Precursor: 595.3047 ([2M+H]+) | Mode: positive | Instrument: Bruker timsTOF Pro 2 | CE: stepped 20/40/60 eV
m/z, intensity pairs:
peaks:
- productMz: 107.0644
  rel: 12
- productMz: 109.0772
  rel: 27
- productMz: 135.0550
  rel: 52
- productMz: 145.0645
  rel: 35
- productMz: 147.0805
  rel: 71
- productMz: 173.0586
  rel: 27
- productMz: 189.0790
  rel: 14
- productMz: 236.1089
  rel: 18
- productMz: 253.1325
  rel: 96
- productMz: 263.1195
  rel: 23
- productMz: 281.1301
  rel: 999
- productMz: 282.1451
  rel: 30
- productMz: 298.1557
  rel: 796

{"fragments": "298.1557 C17H20N3O2+; 281.1301 C17H17N2O2+; 253.1325 C16H17N2O+; 147.0805 C10H11O+; 135.0550 C7H7N2O+", "formula": "C17H19N3O2", "rdbe": "10", "groups": "amide, methoxy, primary amine, benzene ring, pyridine", "smiles": "COc1cccc2c1CCC2(N)C(=O)NCc1cccnc1", "name": "1-amino-4-methoxy-N-[(pyridin-3-yl)methyl]-2,3-dihydro-1H-indene-1-carboxamide"}
